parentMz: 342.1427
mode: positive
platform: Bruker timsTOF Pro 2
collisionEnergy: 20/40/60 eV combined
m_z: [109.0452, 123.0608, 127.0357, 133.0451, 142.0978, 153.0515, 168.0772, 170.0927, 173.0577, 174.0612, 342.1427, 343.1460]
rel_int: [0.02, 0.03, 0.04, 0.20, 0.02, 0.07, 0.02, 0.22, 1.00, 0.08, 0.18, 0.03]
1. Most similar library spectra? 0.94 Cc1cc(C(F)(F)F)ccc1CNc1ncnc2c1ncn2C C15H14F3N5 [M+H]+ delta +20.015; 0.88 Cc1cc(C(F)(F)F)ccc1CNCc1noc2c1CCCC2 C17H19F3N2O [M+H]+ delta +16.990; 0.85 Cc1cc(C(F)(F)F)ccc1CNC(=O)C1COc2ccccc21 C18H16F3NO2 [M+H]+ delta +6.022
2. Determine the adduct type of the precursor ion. [M+H]+
3. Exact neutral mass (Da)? 341.1351
4. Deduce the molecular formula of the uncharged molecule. C16H18F3N3O2
5. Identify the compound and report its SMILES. Cc1cc(C(F)(F)F)ccc1CN1CCN2C(=O)C(=O)NCC2C1
